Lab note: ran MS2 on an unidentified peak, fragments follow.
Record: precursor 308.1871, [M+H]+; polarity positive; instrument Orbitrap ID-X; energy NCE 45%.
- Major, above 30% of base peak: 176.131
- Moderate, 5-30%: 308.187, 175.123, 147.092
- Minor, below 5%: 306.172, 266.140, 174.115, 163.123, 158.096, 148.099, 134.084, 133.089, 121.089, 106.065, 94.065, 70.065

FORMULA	C18H21N5
SMILES	Cc1cc(CNc2ccc(C)c(C#N)n2)cc(N2CCCC2)n1
